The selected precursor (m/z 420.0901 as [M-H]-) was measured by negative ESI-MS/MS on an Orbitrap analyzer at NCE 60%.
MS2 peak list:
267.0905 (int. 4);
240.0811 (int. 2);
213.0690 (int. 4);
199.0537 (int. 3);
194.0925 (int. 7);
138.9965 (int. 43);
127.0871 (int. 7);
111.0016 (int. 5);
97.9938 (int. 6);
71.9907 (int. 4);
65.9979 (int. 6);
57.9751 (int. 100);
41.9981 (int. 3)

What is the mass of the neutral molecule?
421.0975
Assigned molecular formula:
C18H20ClN5O3S
What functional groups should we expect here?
amide, urea, benzene ring, piperidine, thiazole, aryl chloride
Top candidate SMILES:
NC(=O)C1CCN(C(=O)Cc2csc(NC(=O)Nc3ccc(Cl)cc3)n2)CC1
What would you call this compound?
1-[2-(2-{[(4-CHLOROPHENYL)CARBAMOYL]AMINO}-1,3-THIAZOL-4-YL)ACETYL]PIPERIDINE-4-CARBOXAMIDE
